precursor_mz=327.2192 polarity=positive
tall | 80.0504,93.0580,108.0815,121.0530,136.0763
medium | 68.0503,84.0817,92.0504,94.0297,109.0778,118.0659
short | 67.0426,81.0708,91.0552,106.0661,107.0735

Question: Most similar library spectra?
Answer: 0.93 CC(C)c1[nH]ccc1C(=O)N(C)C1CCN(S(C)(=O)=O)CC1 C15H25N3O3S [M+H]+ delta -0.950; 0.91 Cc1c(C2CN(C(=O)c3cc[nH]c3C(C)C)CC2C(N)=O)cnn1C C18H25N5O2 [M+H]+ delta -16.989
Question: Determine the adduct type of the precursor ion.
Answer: [M+H]+
Question: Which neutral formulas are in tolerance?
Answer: C16H27FN4O2 (+0.4 ppm), C13H28F2N4O3 (-3.1 ppm), C19H26N4O (+3.9 ppm); 19 CHNOPSFCl formulas within 10 ppm
Question: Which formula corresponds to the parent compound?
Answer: C19H26N4O
Question: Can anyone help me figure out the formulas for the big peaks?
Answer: 136.0763 C8H10NO+; 109.0778 C6H9N2+; 108.0815 C7H10N+; 93.0580 C6H7N+; 80.0504 C5H6N+
Question: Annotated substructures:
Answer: amide, pyridine, pyrrolidine
Question: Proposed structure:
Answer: Cc1cccc(NCC2CCCN2C(=O)c2cc[nH]c2C(C)C)n1
Question: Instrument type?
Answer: Bruker timsTOF Pro 2
Question: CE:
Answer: 60 eV
